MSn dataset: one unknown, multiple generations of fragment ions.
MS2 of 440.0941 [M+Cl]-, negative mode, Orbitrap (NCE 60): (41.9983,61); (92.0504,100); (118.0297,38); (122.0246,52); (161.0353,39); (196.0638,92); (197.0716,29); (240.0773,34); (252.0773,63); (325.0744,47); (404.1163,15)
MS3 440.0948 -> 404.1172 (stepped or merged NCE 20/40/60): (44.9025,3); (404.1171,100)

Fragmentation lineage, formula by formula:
C23H20Cl2N3O2- -(ClH)-> C23H19ClN3O2-
Q: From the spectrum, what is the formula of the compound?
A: C23H20ClN3O2
Q: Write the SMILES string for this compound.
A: O=C(NCC1(c2ccc(Cl)cc2)CC1)c1ccc(NC(=O)c2ccncc2)cc1
